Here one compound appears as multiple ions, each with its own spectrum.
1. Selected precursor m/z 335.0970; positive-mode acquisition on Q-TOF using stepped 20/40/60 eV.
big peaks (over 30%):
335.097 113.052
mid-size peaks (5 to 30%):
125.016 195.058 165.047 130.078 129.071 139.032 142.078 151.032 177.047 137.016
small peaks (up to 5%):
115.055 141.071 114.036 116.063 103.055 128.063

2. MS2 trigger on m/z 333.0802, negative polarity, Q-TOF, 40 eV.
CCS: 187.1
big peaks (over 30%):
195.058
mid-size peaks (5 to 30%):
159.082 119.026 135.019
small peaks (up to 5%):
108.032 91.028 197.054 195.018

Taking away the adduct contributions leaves 334.0897 from 335.0970 as [M+H]+; 334.0875 from 333.0802 as [M-H]-.
Which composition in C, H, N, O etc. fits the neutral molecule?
C17H16ClFN2O2
Base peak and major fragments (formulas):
from the [M-H]- precursor, 195.058 C9H8FN2O2-; 159.082 C11H11O-
Which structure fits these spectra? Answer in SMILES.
O=C(Nc1ccncc1F)C1(c2cccc(Cl)c2)CCOCC1
